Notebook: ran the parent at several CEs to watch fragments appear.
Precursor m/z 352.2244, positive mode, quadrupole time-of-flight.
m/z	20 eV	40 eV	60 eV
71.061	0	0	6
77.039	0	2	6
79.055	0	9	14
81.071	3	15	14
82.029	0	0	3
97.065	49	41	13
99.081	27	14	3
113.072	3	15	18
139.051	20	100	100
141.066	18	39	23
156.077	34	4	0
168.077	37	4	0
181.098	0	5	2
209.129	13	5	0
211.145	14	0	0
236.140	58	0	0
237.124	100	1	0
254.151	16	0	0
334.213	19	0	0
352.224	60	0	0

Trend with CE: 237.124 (C12H17N2O3+) dominant early, 139.051 (C6H7N2O2+) dominant late.
The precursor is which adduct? [M+H]+
Identify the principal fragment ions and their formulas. 334.213 C18H28N3O3+; 254.151 C12H20N3O3+; 237.124 C12H17N2O3+; 236.140 C12H18N3O2+; 211.145 C11H19N2O2+; 209.129 C11H17N2O2+; 168.077 C7H10N3O2+; 156.077 C6H10N3O2+
From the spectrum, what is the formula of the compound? C18H29N3O4
Resolved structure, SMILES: OC1(CCNC(=O)c2c(C)nn(C)c2OCC2CCCCO2)CCC1
